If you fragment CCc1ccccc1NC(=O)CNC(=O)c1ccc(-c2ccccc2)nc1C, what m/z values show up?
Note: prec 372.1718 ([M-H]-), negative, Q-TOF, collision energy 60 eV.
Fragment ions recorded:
• 120.083 52 "C8H10N-"
• 168.082 100 "C12H10N-"
• 204.069 13
• 205.077 14 "C14H9N2-"
• 207.093 8 "C14H11N2-"
